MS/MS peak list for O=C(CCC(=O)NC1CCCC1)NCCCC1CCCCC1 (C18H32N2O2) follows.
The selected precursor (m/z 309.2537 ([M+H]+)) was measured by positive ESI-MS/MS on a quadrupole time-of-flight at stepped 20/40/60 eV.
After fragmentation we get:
69.0701(9); 72.0445(12); 82.0288(4); 83.0857(9); 100.0396(59)
168.1026(84); 223.1800(2); 224.1653(100); 309.2539(15)
Ion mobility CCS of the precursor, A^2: 193.6
